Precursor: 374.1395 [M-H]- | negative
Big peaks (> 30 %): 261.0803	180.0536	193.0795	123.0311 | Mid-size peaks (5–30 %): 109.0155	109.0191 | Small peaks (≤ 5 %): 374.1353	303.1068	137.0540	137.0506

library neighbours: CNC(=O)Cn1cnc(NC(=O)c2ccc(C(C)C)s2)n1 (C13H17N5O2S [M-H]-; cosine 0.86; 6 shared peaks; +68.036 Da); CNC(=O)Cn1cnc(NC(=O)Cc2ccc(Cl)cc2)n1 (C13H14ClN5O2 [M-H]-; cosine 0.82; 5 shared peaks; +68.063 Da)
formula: C18H22ClN5O2
smiles: C1CCCC(C(=O)Nc2ncn(CC(=O)NC)n2)(c2cccc(Cl)c2)C1
name: 1-(3-chlorophenyl)-N-{1-[(methylcarbamoyl)methyl]-1H-1,2,4-triazol-3-yl}cyclohexane-1-carboxamide
instrument: Bruker timsTOF Pro 2
collision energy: 40 eV
ccs: 191.8
